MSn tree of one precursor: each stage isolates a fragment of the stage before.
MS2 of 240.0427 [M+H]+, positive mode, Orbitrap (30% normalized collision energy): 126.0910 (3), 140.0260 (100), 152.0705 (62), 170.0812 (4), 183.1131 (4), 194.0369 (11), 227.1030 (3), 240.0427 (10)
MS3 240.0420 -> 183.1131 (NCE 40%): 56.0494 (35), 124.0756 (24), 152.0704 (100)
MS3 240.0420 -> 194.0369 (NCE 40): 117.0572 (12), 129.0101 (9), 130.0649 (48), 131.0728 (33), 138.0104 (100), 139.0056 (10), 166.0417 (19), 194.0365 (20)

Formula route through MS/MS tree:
C11H11ClNO3+ -(CH2O2)-> C10H9ClNO+
- Candidate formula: C11H10ClNO3
- Structure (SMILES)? O=C(O)C1CC(=O)N(c2ccc(Cl)cc2)C1
